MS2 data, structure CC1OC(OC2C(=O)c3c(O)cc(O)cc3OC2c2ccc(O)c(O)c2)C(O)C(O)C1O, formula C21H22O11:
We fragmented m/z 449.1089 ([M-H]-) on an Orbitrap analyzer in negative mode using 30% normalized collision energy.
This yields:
INTERMEDIATE (5-30%): 125.0236 [C6H5O3-], 151.0392 [C8H7O3-], 178.9976 [C8H3O5-], 180.0055 [C8H4O5-], 297.0970 [C14H17O7-], 303.0500 [C15H11O7-] | DOMINANT (30-100%): 151.0028 [C7H3O4-], 285.0396 [C15H9O6-]
